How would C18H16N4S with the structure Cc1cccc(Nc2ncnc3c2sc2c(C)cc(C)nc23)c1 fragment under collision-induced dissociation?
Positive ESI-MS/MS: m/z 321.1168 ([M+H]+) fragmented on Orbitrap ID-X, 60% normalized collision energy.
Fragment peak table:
# medium (5-30%)
91.0542 106.0651 107.0729 108.0808 133.0759 162.0372 188.0402 213.0357 305.0855
# tall (30-100%)
189.0480 214.0434 321.1166
